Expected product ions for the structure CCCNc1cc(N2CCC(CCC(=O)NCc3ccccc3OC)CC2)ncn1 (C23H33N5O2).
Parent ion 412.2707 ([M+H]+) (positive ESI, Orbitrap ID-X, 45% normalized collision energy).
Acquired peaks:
big peaks, over 30%: 121.0643 [C8H9O+], 412.2712 [C23H34N5O2+]
mid-size peaks, 5 to 30%: 91.0538 [C7H7+], 93.0695 [C7H9+], 275.1871 [C15H23N4O+]
small peaks, up to 5%: 109.0645 [C7H9O+], 290.1983 [C15H24N5O+]
